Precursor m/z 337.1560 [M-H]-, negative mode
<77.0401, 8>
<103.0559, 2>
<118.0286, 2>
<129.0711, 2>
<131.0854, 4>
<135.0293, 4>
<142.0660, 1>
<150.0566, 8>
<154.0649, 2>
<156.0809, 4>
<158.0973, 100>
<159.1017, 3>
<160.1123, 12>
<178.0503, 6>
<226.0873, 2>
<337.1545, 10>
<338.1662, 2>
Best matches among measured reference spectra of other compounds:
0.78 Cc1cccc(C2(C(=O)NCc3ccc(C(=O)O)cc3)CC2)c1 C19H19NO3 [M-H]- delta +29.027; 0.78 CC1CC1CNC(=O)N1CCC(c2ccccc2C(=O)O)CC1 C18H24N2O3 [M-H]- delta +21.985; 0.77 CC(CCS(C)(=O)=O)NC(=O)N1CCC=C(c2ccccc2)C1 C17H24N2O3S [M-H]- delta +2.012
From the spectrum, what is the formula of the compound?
C20H22N2O3
Write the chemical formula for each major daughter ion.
178.0503 C9H8NO3-, 160.1123 C11H14N-, 158.0973 C11H12N-, 150.0566 C8H8NO2-, 77.0401 C6H5-
Count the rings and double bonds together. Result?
11
Detected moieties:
ester, amide, methoxy, secondary amine, benzene ring, piperidine
SMILES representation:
COC(=O)c1ccc(NC(=O)C2(c3ccccc3)CCNCC2)cc1
Instrument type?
Bruker timsTOF Pro 2
Collision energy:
40 eV
CCS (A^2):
188.4
